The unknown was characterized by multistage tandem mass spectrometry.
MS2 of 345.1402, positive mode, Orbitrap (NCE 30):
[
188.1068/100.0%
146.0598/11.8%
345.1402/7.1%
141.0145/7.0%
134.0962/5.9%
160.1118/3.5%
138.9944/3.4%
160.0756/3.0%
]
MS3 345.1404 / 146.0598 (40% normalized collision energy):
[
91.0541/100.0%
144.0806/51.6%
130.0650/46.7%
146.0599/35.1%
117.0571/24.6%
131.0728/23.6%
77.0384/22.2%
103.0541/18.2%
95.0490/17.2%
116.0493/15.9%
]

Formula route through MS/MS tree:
C19H19F2N2O2+, minus C10H11F2NO gives C9H8NO+
- What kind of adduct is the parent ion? [M+H]+
- Suggest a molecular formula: C19H18F2N2O2
- Output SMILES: Cc1ccc(N2CCC(NC(=O)c3cc(F)cc(F)c3)C2=O)cc1C
